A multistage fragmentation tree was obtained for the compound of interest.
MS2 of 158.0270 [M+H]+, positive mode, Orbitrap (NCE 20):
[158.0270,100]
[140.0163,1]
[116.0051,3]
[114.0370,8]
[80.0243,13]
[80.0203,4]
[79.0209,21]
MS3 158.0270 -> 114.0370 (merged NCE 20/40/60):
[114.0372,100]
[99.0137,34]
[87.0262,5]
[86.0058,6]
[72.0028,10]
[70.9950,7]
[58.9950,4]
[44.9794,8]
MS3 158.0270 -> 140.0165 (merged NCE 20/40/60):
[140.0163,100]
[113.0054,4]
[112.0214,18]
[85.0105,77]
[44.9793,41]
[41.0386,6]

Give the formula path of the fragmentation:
C6H8NO2S+ -(CO2)-> C5H8NS+
C6H8NO2S+ -(H2O)-> C6H6NOS+
formula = C6H7NO2S
smiles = C(C)c1ncsc1C(=O)O
